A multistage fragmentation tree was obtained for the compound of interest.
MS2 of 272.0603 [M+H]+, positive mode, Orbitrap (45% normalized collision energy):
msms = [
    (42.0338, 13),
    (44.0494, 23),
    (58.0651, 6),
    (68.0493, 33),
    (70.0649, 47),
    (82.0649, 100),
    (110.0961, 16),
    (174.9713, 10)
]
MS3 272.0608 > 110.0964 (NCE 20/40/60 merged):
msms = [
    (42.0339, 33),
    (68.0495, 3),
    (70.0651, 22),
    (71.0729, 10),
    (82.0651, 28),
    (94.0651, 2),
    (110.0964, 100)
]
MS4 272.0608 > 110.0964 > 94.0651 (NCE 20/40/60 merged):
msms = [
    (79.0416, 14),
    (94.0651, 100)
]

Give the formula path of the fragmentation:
C13H16Cl2NO+ -(C6H4Cl2O)-> C7H12N+ -(CH4)-> C6H8N+
Question: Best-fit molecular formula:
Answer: C13H15Cl2NO
Question: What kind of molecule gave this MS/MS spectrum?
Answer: Halobenzenes
Question: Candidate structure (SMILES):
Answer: c1cc(Cl)cc(Cl)c1OCCCN(C)CC#C
Question: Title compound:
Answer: Clorgiline
